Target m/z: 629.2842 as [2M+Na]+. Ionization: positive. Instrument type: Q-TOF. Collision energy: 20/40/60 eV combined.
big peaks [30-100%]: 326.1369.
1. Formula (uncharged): C17H21NO4
